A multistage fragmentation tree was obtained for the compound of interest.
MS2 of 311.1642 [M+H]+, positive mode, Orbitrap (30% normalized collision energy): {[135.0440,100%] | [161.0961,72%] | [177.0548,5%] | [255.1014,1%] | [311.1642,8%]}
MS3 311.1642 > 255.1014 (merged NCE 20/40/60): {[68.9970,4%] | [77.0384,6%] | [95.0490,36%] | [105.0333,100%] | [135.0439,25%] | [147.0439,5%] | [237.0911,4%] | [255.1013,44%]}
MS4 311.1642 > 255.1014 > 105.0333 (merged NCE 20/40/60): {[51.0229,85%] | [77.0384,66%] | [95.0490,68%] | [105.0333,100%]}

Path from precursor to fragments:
C20H23O3+ -(C4H8)-> C16H15O3+ -(C9H10O2)-> C7H5O+
Molecular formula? C20H22O3
Top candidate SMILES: O=C(CC(=O)c1ccc(OC)cc1)c1ccc(C(C)(C)C)cc1
What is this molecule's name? Avobenzone
